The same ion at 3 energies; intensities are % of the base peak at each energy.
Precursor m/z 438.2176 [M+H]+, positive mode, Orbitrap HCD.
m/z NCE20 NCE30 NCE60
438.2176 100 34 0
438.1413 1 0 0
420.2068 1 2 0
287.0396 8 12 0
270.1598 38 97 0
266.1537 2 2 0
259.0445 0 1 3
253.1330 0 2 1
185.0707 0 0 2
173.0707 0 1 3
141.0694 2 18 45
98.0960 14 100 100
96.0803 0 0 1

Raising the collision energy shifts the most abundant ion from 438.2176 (C28H28N3O2+) to 98.0960 (C6H12N+).
- Can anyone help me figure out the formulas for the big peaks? 270.1598 C16H20N3O+, 141.0694 C11H9+, 98.0960 C6H12N+
- Formula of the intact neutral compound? C28H27N3O2
- Library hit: 2-({1-[2-(naphthalen-1-yl)acetyl]piperidin-4-yl}methyl)-6-phenyl-2,3-dihydropyridazin-3-one
- Structure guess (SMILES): O=C(Cc1cccc2ccccc12)N1CCC(Cn2nc(-c3ccccc3)ccc2=O)CC1
